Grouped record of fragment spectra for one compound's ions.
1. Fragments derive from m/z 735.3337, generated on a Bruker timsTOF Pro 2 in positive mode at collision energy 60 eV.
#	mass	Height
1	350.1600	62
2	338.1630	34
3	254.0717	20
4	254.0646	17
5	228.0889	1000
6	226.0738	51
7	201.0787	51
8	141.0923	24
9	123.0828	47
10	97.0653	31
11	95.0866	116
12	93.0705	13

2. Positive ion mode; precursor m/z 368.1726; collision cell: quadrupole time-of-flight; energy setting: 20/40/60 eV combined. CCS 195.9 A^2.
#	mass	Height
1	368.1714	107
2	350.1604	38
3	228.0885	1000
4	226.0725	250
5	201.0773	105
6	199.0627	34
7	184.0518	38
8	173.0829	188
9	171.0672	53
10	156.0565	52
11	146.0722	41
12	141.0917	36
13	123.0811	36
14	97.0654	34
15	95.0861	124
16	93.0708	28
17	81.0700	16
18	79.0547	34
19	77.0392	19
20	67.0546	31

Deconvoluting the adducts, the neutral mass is 367.1632 from 735.3337 as [2M+H]+; 367.1653 from 368.1726 as [M+H]+.
formula	C19H21N5O3
fragments	from the [M+H]+ precursor, 350.1604 C19H20N5O2+; 228.0885 C11H10N5O+; 226.0725 C11H8N5O+; 123.0811 C8H11O+; 95.0861 C7H11+
smiles	c1nn(-c2ccc(NC(=O)CCC3CCOCC3)cc2)c2nc[nH]c(=O)c12
